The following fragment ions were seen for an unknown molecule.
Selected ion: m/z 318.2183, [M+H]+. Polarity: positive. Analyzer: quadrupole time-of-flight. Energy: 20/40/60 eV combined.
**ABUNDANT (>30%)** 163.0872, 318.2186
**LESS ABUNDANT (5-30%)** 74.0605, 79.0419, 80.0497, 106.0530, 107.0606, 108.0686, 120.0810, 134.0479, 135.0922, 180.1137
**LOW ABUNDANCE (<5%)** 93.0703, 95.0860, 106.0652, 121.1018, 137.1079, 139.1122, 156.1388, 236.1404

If [M+H]+ is correct, the neutral compound is 318.2183 - 1.0073 = 317.2110 Da.
10 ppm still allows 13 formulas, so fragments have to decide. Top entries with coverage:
C11H27N9S 0.0 ppm, 46%
C18H27N3O2 +2.2 ppm, 100%
C11H24FN9O +7.1 ppm, 68%
C13H25F2N7 -9.2 ppm, 45%
C16H26F3N3 +9.9 ppm, 45%
Scoring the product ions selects C18H27N3O2 (mass error +2.2 ppm, RDBE 7).
Given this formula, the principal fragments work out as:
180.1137 C9H14N3O+, loss of C9H14O
163.0872 C9H11N2O+, loss of C9H17NO
134.0479 C7H6N2O+, loss of C11H22NO
108.0686 C6H8N2+, loss of C12H20NO2
79.0419 C5H5N+, loss of C13H23N2O2
Structure: CCC(NC(=O)NC1CCOC2(CCCC2)C1)c1ccncc1 (C18H27N3O2).
